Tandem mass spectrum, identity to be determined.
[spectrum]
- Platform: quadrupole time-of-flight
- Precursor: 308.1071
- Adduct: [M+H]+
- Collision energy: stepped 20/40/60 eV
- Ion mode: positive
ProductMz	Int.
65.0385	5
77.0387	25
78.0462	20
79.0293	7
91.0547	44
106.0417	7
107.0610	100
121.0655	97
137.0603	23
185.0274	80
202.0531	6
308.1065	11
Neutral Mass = 307.0991
Precursor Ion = C14H18N3O3S+
Fragments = 202.0531 C8H12NO3S+, 185.0274 C8H9O3S+, 121.0655 C8H9O+, 107.0610 C6H7N2+, 91.0547 C7H7+, 79.0293 C4H3N2+, 78.0462 C6H6+, 77.0387 C6H5+
Diagnostic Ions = 77.0387 = phenyl
Formula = C14H17N3O3S
Rdbe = 8
Groups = methoxy; sulfonamide; benzene ring
Smiles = COc1ccc(S(=O)(=O)NC(C)c2cnccn2)c(C)c1
